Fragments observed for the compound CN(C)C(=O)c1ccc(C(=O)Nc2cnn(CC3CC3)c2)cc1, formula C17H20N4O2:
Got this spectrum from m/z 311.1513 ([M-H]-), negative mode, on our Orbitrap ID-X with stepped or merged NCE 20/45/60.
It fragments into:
107.012:3[C4HN3O-] 108.020:20[C4H2N3O-] 121.029:7 148.077:7[C9H10NO-] 256.096:8[C13H12N4O2-] 311.151:100[C17H19N4O2-]
